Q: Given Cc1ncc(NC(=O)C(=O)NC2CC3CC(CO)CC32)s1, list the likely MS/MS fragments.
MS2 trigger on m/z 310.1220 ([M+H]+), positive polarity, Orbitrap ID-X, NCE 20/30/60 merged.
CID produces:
(56.0129 4) [C2H2NO+]
(79.0539 8) [C6H7+]
(99.9848 37)
(107.0853 10) [C8H11+]
(141.0114 100) [C5H5N2OS+]
(186.0331 7) [C6H8N3O2S+]
(310.1220 58) [C14H20N3O3S+]
